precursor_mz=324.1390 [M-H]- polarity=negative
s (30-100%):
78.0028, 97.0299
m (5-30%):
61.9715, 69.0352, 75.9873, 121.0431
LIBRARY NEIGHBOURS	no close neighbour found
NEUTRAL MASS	325.1460
FORMULA	C15H23N3O3S
PRECURSOR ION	C15H22N3O3S-
FRAGMENTS	97.0299 C5H5O2-; 78.0028 CH4NOS-; 75.9873 CH2NOS-
SMILES	CN(C)S(C)(=O)=NCc1ccc(NC(=O)C2(O)CCC2)cc1
INSTRUMENT	Bruker timsTOF Pro 2
COLLISION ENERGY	60 eV
CCS	182.7
